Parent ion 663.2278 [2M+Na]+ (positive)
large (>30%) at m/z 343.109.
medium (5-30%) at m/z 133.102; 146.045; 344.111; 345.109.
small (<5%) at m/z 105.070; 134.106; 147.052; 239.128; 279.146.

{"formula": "C16H20N2O3S", "precursor_ion": "C32H40N4NaO6S2+", "groups": "sulfone; benzene ring", "smiles": "C(c1nnc(C2CC2)o1)S(=O)(=O)Cc1ccc(C(C)C)cc1", "instrument": "Bruker timsTOF Pro 2", "collision_energy": "20/40/60 eV combined", "ccs": "256.9"}
